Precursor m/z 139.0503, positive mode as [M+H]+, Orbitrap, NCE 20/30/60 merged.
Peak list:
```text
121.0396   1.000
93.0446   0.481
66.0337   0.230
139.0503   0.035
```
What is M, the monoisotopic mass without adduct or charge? 138.0429
Formula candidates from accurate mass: C6H6N2O2 (+0.7 ppm)
Formula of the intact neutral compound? C6H6N2O2
Assign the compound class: Azoles / Imidazoles
What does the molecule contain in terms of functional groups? carboxylic acid; imidazole
Annotated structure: O=C(O)C=Cc1cnc[nH]1
Compound: urocanic acid
